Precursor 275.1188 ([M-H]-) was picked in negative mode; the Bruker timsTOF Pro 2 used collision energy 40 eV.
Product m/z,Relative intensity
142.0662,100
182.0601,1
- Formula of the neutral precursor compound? C18H16N2O
- Can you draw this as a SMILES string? O=C(CCc1cccnc1)Nc1cccc2ccccc12
- Compound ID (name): N-(naphthalen-1-yl)-3-(pyridin-3-yl)propanamide
